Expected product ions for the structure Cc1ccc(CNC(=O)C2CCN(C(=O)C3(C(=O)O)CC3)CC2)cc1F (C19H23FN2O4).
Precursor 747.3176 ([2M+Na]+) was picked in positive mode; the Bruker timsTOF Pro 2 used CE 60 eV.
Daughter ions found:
major:
273.137 385.154
moderate:
112.074 345.161
minor:
112.077 123.061
Collision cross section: 265.0
